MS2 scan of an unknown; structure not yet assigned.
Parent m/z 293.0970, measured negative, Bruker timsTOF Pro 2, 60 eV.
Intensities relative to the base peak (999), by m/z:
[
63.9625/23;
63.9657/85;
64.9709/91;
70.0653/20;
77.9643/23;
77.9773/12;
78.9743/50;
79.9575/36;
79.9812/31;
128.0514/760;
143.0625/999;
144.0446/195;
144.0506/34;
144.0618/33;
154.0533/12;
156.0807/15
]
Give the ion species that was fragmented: [M-H]-. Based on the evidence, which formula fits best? C14H18N2O3S. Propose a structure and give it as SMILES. CCC(CCO)NS(=O)(=O)c1cccc2ncccc12.
